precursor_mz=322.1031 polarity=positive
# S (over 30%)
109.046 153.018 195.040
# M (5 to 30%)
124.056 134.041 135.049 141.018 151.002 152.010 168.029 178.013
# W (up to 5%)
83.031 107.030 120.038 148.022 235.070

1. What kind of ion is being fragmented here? [M+H]+
2. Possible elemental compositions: C15H13F6N (+1.9 ppm), C15H16FN3O2S (+3.4 ppm), C7H12F5N7O2 (-4.5 ppm), C8H16F4N5O2P (-6.1 ppm), C9H19Cl2F2N5O (+7.3 ppm); 63 CHNOPSFCl formulas within 10 ppm
3. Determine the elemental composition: C15H16FN3O2S
4. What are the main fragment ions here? 235.070 C12H12FN2S+, 195.040 C9H8FN2S+, 178.013 C9H5FNS+, 109.046 C7H6F+
5. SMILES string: CC(=O)NC(C)(C)C(=O)Nc1nc(-c2ccc(F)cc2)cs1
6. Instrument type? Bruker timsTOF Pro 2
7. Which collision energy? 60 eV
8. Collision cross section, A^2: 176.2
